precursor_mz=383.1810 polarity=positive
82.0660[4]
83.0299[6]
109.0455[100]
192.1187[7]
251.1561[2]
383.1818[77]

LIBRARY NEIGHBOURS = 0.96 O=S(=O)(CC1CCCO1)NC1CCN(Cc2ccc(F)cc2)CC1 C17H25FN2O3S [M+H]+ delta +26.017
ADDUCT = [M+H]+
CANDIDATE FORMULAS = C19H27FN2O3S (+2.8 ppm), C10H24FN10O3P (-4.5 ppm), C11H26ClF3N6O3 (+7.9 ppm); 86 CHNOPSFCl formulas within 10 ppm
FORMULA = C19H27FN2O3S
FRAGMENTS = 192.1187 C12H15FN+, 109.0455 C7H6F+, 82.0660 C5H8N+
GROUPS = amide; sulfone; tertiary amine; benzene ring; piperidine; aryl fluoride
SMILES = O=C(CS(=O)(=O)C1CCCC1)NC1CCN(Cc2ccc(F)cc2)CC1
INSTRUMENT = Bruker timsTOF Pro 2
COLLISION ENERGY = stepped 20/40/60 eV
CCS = 189.4
